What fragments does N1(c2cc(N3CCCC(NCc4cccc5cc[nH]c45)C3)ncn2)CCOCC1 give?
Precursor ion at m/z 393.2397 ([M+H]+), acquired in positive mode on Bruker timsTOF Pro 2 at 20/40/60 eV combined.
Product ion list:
strong (>30%): 264.182 130.065 247.156
medium (5-30%): 393.240 219.124 193.109
weak (<5%): 103.055
CCS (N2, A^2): 194.0
